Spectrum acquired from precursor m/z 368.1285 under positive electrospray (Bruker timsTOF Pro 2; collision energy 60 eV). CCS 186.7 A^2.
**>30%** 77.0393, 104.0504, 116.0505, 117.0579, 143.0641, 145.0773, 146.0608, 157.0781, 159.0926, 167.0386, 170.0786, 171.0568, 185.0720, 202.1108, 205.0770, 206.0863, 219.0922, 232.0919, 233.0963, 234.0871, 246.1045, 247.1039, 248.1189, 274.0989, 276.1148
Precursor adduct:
[M+H]+
Exact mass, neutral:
367.1200
Possible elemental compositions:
C19H18ClN5O (+3.4 ppm), C14H24ClFN3O3P (-4.3 ppm), C22H14FN5 (-5.7 ppm); 95 CHNOPSFCl formulas within 10 ppm
Best-fit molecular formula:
C19H18ClN5O
Note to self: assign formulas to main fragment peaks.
146.0608 C9H8NO+, 104.0504 C7H6N+, 77.0393 C6H5+
Annotation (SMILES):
CN1CCCN(C(=O)c2cn(-c3ccccc3)nn2)c2cc(Cl)ccc21
